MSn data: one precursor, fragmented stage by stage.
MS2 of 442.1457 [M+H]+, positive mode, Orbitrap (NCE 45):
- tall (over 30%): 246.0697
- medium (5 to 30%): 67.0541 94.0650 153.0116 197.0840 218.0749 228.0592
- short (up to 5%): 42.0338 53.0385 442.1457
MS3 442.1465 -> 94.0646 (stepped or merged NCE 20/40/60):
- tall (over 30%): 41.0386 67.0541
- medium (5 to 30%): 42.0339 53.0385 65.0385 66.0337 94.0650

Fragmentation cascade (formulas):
C22H25ClN5OS+ -(C16H17ClN4OS)-> C6H8N+
Identify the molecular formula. C22H24ClN5OS. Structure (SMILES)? O=C(C1CCCN(c2nc3cccnc3s2)C1)N1CCN(c2cccc(Cl)c2)CC1. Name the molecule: 1-(3-CHLOROPHENYL)-4-(1-{[1,3]THIAZOLO[5,4-B]PYRIDIN-2-YL}PIPERIDINE-3-CARBONYL)PIPERAZINE.
